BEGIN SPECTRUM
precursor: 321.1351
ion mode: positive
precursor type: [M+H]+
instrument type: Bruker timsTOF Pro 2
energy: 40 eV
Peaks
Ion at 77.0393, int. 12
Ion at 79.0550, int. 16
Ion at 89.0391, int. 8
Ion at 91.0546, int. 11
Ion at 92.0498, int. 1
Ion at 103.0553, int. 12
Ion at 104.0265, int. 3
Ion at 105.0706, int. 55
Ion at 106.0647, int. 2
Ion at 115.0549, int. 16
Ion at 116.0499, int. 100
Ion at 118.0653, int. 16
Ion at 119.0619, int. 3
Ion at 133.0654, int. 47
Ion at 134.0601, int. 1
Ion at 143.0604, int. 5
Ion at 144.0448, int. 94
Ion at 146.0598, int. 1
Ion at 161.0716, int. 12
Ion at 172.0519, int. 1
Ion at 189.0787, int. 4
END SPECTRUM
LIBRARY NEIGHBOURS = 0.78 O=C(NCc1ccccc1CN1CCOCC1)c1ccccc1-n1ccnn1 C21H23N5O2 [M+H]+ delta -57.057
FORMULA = C18H16N4O2
FRAGMENTS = 144.0448 C9H6NO+; 133.0654 C9H9O+; 118.0653 C8H8N+; 116.0499 C8H6N+; 105.0706 C8H9+
RDBE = 13
SMILES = O=C(NC1c2ccccc2CC1O)c1ccccc1-n1ccnn1
